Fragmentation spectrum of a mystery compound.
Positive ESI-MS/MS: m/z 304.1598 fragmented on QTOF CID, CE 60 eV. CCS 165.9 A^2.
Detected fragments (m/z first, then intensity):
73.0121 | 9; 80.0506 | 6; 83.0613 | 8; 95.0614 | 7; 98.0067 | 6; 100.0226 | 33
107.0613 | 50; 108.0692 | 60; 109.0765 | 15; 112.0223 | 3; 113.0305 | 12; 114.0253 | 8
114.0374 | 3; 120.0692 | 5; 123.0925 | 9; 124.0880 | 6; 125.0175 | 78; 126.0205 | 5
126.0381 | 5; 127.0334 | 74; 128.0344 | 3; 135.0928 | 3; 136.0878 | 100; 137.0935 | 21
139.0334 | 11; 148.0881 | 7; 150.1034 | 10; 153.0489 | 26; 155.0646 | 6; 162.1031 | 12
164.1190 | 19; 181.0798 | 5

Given [M+H]+, one obtains M = 304.1598 - 1.0073 = 303.1525 Da.
Q: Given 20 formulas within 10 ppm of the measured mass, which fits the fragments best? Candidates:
C12H22FN5OS -1.3 ppm, 94%
C15H21N5S +2.5 ppm, 94%
C14H26ClN3S -3.5 ppm, 91%
C13H23FN3O2P +4.4 ppm, 84%
C12H25N5S2 -8.6 ppm, 91%
Candidate C15H21N5S preferred (+2.5 ppm, RDBE 8); candidates such as C12H22FN5OS achieve the same coverage only with more heteroatom kinds.
Breaking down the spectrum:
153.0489 C7H9N2S+, loss of C8H13N3
136.0878 C7H10N3+, loss of C8H12N2S
127.0334 C5H7N2S+, loss of C10H15N3
125.0175 C5H5N2S+, loss of C10H17N3
108.0692 C6H8N2+, loss of C9H14N3S
107.0613 C6H7N2+, loss of C9H15N3S
100.0226 C4H6NS+, loss of C11H16N4
Product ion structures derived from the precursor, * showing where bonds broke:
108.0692 *c1cc(C)nc(C)n1
107.0613 *c1cc(C)nc(C)n1
100.0226 *c1nc(C)cs1
It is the C15H21N5S compound drawn as Cc1cc(N2CCCN(c3nc(C)cs3)CC2)nc(C)n1.
